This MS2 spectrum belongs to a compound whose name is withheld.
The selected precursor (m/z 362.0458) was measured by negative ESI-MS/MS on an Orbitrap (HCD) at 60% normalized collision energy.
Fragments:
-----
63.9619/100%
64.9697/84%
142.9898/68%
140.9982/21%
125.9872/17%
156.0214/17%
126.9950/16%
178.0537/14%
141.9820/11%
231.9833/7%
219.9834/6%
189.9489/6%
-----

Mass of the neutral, [M-H]- basis: 362.0458 + 1.0073 = 363.0531 Da
5 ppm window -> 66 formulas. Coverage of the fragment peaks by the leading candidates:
C8H10F5N7O2S -1.7 ppm, 98%
C11H20F2NO4PS2 -2.4 ppm, 100%
C13H18NO7PS -3.0 ppm, 100%
C14H18ClNO6S -3.5 ppm, 100%
Although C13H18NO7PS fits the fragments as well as C14H18ClNO6S does, the formula is C14H18ClNO6S (-3.5 ppm, RDBE 6).
The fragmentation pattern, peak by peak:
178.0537 C6H12NO3S-, loss of C8H5ClO3
142.9898 C6H4ClO2-, loss of C8H13NO4S
126.9950 C6H4ClO-, loss of C8H13NO5S
64.9697 HO2S-, loss of C14H16ClNO4
63.9619 O2S-, loss of C14H17ClNO4
Candidate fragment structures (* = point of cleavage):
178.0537 *S(=O)(=O)NC(C)C1CCOC1
The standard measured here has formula C14H18ClNO6S and structure O(C)c1cc(S(=O)(=O)NC(C)C2CCOC2)c(Cl)cc1C(=O)O.
